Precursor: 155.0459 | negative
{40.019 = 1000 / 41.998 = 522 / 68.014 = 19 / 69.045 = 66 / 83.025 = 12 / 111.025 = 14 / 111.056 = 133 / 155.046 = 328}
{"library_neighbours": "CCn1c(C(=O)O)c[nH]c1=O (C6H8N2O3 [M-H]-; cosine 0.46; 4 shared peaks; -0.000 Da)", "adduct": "[M-H]-", "neutral_mass": "156.0535", "candidate_formulas": "C4H10F2N2S (-0.6 ppm), C6H8N2O3 (-2.0 ppm)", "formula": "C6H8N2O3", "smiles": "C(=O)(O)c1cc(=O)n(CC)[nH]1", "instrument": "Orbitrap ID-X, MSn scans merged into one pseudo-MS2", "collision_energy": "NCE 15/20/40/60 merged"}
